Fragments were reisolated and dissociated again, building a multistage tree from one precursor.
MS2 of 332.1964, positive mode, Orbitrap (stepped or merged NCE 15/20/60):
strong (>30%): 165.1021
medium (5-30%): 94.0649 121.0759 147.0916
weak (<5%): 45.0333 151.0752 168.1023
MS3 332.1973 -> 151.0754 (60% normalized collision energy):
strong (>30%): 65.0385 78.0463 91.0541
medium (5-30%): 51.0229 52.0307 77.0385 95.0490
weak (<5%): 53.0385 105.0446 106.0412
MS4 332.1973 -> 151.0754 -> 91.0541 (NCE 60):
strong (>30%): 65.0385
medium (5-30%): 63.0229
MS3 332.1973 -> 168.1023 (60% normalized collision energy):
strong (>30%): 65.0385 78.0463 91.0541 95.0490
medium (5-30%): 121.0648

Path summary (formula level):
C18H26N3O3+ -(C9H15N3O)-> C9H11O2+ -(C2H4O2)-> C7H7+
C18H26N3O3+ -(C9H12N2O)-> C9H14NO2+
ADDUCT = [M+H]+
FORMULA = C18H25N3O3
SMILES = COc1ccc(OC)c(CNC2CCCc3c2cnn3CCO)c1
